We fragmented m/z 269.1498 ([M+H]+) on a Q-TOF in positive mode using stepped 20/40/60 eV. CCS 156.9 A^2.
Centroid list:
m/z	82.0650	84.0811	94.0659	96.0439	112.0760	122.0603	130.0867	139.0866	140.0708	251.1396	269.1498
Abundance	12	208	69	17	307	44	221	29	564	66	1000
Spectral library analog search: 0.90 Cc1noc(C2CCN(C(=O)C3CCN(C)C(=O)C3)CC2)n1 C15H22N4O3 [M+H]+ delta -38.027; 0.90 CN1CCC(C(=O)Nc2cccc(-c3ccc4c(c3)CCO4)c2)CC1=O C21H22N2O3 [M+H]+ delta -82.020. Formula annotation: C13H20N2O4. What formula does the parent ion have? C13H21N2O4+. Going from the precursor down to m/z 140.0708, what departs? C6H11NO2. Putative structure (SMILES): C1CC(C(=O)O)CN(C(=O)C2CCN(C)C(=O)C2)C1. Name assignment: 1-(1-methyl-2-oxopiperidine-4-carbonyl)piperidine-3-carboxylic acid.
